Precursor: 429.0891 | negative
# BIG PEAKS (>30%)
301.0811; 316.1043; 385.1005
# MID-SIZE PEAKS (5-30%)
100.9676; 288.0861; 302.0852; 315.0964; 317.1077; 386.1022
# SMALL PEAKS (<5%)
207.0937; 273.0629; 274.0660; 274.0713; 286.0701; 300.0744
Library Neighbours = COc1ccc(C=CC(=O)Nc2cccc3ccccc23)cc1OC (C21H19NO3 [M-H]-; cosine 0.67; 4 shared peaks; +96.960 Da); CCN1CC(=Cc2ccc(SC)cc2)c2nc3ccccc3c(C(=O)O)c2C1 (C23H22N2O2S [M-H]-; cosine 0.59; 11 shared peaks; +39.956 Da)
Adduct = [M-H]-
Formula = C22H17F3N2O2S
Fragments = 385.1005 C21H16F3N2S-; 316.1043 C20H16N2S-; 315.0964 C20H15N2S-; 100.9676 CF3S-
Rdbe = 14
Smiles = CN1CC(=Cc2ccc(SC(F)(F)F)cc2)c2nc3ccccc3c(C(=O)O)c2C1
Instrument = Bruker timsTOF Pro 2
Collision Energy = 40 eV
Ccs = 208.2
